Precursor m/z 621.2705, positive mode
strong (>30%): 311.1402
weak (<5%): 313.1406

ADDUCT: [2M+H]+
NEUTRAL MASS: 310.1317
FORMULA: C18H18N2O3
INSTRUMENT: Bruker timsTOF Pro 2
COLLISION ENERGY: 40 eV
CCS: 267.1
